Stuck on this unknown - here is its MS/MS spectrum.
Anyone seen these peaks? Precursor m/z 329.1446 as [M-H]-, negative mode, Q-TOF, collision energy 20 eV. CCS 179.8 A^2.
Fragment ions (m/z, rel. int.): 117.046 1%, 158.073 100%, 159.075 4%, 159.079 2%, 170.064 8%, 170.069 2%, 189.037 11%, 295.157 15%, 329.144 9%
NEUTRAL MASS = 330.1514
PRECURSOR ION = C17H21N4OS-
FRAGMENTS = 170.064 C8H12NOS-; 158.073 C9H8N3-
FORMULA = C17H22N4OS
RDBE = 9
GROUPS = amide, thioether, benzene ring, pyrimidine
SMILES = CC(SCc1nc(N)c2ccccc2n1)C(=O)NC1CCCC1
NAME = 2-{[(4-aminoquinazolin-2-yl)methyl]sulfanyl}-N-cyclopentylpropanamide
